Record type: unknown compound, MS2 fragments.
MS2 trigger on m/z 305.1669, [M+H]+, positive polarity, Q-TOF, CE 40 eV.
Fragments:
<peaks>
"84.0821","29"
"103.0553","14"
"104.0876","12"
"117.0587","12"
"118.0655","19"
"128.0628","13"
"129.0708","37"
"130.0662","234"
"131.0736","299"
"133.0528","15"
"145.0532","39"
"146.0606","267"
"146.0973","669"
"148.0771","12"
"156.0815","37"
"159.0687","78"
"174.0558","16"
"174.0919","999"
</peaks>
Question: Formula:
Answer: C17H21FN2O2
Question: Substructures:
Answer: amide; benzene ring; indole
Question: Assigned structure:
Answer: C(NC(=O)Cc1c[nH]c2cccc(OCC)c12)C1(CF)CC1
Question: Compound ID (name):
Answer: 2-(4-ethoxy-1H-indol-3-yl)-N-{[1-(fluoromethyl)cyclopropyl]methyl}acetamide
